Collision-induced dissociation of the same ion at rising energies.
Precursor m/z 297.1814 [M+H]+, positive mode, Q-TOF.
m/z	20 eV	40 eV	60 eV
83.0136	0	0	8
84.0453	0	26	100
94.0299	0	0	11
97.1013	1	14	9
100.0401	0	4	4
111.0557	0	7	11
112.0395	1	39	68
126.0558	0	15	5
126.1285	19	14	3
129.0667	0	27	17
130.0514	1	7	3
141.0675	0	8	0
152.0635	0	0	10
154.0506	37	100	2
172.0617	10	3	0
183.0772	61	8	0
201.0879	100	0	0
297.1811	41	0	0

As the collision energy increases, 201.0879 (C8H13N2O4+) gives way to 84.0453 (C4H6NO+) as the dominant ion.
fragments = 201.0879 C8H13N2O4+, 183.0772 C8H11N2O3+, 172.0617 C7H10NO4+, 154.0506 C7H8NO3+, 129.0667 C5H9N2O2+, 126.1285 C8H16N+, 126.0558 C6H8NO2+, 112.0395 C5H6NO2+
formula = C15H24N2O4
smiles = O=C(O)CCNC(=O)C1CC(=O)N(C2CCCCCC2)C1
